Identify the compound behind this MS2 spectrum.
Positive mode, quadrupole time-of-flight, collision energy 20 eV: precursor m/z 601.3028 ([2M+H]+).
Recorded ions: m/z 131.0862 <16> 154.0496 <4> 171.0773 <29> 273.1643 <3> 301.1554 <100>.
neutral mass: 300.1474
precursor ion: C34H41N4O6+
fragments: 301.1554 C17H21N2O3+, 171.0773 C7H11N2O3+, 154.0496 C7H8NO3+, 131.0862 C10H11+
formula: C17H20N2O3
rdbe: 9
groups: amide, imide, benzene ring
smiles: C1(=O)CCC(=O)N1CCC(=O)NC1(c2ccccc2)CCC1
name: 3-(2,5-dioxopyrrolidin-1-yl)-N-(1-phenylcyclobutyl)propanamide
